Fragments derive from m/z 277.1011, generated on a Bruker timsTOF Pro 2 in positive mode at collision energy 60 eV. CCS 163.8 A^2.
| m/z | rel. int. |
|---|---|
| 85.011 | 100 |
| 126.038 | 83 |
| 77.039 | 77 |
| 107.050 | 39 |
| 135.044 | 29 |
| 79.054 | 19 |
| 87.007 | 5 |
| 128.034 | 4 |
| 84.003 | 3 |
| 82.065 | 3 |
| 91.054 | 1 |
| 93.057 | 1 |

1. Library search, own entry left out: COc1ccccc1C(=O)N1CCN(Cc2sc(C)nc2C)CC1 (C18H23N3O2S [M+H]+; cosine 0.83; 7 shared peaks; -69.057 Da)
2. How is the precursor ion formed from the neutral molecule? [M+H]+
3. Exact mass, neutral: 276.0932
4. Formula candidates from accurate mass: C14H16N2O2S (+2.1 ppm), C11H14F6O (-3.8 ppm), C12H18FO4P (+4.2 ppm), C15H17O3P (+8.3 ppm); 35 CHNOPSFCl formulas within 10 ppm
5. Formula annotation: C14H16N2O2S
6. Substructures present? amide; phenol; benzene ring; thiazole
7. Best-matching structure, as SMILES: Cc1ccc(O)c(C(=O)NC(C)c2csc(C)n2)c1
